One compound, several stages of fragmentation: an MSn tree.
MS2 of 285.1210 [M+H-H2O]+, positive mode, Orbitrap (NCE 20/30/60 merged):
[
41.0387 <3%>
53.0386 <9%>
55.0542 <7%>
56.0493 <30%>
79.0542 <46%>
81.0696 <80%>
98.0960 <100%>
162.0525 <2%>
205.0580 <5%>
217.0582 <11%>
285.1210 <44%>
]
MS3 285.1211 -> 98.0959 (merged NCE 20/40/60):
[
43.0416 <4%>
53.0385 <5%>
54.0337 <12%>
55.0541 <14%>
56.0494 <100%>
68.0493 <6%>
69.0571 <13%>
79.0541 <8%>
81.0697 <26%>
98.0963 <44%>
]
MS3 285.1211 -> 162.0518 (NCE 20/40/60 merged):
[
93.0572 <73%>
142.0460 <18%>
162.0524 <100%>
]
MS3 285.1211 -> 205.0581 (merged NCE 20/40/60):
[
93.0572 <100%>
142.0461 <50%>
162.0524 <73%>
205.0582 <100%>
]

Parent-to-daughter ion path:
C14H16F3N2O+ -(C8H4F3NO)-> C6H12N+
C14H16F3N2O+ -(C7H9NO)-> C7H7F3N+
C14H16F3N2O+ -(C6H8)-> C8H8F3N2O+
From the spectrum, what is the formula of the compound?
C14H17F3N2O2
Annotation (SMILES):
O=C(NCCC(O)C1CC1)Nc1cccc(C(F)(F)F)c1
